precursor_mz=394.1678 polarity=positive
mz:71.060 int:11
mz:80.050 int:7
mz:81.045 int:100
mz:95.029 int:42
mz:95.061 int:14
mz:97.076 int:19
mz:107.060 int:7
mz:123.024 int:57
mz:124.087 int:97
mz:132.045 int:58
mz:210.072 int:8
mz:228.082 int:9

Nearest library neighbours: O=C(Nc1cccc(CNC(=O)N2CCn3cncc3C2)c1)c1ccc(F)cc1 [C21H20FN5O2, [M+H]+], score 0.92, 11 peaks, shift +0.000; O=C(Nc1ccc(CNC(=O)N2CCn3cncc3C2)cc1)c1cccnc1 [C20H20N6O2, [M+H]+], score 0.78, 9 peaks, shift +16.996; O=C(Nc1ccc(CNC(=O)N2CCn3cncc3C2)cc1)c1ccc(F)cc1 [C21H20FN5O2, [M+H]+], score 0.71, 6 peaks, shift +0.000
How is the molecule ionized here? [M+H]+
Candidate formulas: C23H24ClN3O (-0.7 ppm), C21H20FN5O2 (+1.1 ppm), C13H30ClF2N5S2 (+1.5 ppm), C17H29Cl2N3O3 (+4.9 ppm), C13H29F2N3O4S2 (+9.6 ppm); 101 CHNOPSFCl formulas within 10 ppm
Provide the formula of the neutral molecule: C21H20FN5O2
What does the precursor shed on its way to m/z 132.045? C13H15FN4O
Name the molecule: N-{[3-(3-fluorobenzamido)phenyl]methyl}-5H,6H,7H,8H-imidazo[1,5-a]pyrazine-7-carboxamide
Deduced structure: O=C(Nc1cccc(CNC(=O)N2CCn3cncc3C2)c1)c1cccc(F)c1
MS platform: Bruker timsTOF Pro 2
Which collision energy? 60 eV
Collision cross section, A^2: 188.9
